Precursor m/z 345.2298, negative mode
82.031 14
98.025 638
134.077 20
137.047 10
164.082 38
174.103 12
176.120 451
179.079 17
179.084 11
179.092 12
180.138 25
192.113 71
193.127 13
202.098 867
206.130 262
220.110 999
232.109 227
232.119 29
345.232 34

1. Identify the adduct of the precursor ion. [M-H]-
2. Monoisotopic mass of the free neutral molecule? 346.2369
3. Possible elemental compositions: C19H30N4O2 (+0.6 ppm), C18H34O6 (+4.4 ppm), C14H28F2N8 (-9.9 ppm); 16 CHNOPSFCl formulas within 10 ppm
4. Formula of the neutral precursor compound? C19H30N4O2
5. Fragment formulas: 220.110 C11H14N3O2-; 206.130 C11H16N3O-; 202.098 C11H12N3O-; 176.120 C10H14N3-; 98.025 C4H4NO2-
6. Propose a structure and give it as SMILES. Cc1[nH]ncc1CCCNC(=O)C1CC(=O)N(C2CCC(C)CC2)C1
7. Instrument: Bruker timsTOF Pro 2
8. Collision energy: 40 eV
9. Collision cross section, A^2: 186.1
